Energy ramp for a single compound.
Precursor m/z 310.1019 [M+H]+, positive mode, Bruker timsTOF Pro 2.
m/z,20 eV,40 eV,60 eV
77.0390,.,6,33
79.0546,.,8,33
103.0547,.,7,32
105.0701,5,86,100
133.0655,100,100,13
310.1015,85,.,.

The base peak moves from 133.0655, C9H9O+, at the lowest energy to 105.0701, C8H9+, at the highest.
FRAGMENTS: 133.0655 C9H9O+; 105.0701 C8H9+; 103.0547 C8H7+; 79.0546 C6H7+; 77.0390 C6H5+
FORMULA: C17H15N3OS
SMILES: Cc1ccc(C)c(C(=O)Nc2nc(-c3ccccc3)ns2)c1
